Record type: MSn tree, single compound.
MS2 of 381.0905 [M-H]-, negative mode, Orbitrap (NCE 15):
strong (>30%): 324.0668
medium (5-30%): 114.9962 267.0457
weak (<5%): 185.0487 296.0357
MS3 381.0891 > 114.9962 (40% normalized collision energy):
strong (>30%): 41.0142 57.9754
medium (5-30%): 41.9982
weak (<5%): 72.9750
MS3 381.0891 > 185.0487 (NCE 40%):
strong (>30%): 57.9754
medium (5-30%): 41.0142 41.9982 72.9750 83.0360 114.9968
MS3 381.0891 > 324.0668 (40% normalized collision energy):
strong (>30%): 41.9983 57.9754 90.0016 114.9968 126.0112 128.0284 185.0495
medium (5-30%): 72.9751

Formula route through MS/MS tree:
C15H18ClN6O2S- -(C2H3NO)-> C13H15ClN5OS-
1. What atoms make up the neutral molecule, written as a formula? C15H19ClN6O2S
2. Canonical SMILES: CCn1c(CNc2cccc(Cl)c2)nnc1SCC(=O)NC(=O)NC
